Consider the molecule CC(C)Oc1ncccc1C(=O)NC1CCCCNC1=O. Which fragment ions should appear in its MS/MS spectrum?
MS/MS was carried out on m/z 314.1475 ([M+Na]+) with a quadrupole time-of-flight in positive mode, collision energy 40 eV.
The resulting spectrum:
high (above 30% of base peak): [144.0053 [C6H3NNaO2+], 151.0842 [C6H12N2NaO+], 272.0994 [C12H15N3NaO3+]]
mid (5-30%): [161.0292, 161.0340 [C8H5N2O2+]]
low (below 5%): [161.0985]
Ion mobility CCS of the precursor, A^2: 175.7
